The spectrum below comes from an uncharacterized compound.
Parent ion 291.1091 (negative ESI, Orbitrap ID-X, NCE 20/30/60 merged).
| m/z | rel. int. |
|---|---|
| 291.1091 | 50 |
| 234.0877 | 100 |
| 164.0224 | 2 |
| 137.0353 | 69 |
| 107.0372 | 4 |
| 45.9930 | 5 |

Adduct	[M-H]-
Neutral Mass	292.1172
Fragments	234.0877 C11H12N3O3-, 137.0353 C6H5N2O2-, 45.9930 NO2-
Formula	C13H16N4O4
Groups	amide, primary amine, nitro, benzene ring, pyrrolidine
Smiles	NCC(=O)N1CCCC1C(=O)Nc1ccc([N+](=O)[O-])cc1
